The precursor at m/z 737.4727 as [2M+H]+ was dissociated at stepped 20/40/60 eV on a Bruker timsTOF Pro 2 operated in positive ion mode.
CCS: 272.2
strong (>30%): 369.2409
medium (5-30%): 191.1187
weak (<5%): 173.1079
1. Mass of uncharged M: 368.2325
2. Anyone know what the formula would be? C20H28N6O
3. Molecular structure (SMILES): Cn1cc(C(=O)NCc2nnc(C3CC3)n2C2CC2)c(C2CCCCC2)n1
